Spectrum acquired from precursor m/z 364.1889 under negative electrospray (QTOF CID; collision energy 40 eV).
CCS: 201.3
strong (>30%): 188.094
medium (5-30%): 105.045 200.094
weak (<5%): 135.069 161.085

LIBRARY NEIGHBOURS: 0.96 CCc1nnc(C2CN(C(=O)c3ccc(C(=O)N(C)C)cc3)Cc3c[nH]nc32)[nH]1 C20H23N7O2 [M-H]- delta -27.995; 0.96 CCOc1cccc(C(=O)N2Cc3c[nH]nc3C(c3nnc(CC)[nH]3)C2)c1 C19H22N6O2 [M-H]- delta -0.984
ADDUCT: [M-H]-
CANDIDATE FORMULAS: C19H23N7O (-0.6 ppm), C24H25F2N (+1.8 ppm), C16H24FN7O2 (-3.8 ppm), C21H29F2NS (-7.4 ppm); 41 CHNOPSFCl formulas within 10 ppm
FORMULA: C19H23N7O
FRAGMENTS: 200.094 C10H10N5-, 188.094 C9H10N5-, 105.045 C6H5N2-
SMILES: CCc1nnc(C2CN(C(=O)c3cccc(N(C)C)c3)Cc3c[nH]nc32)[nH]1
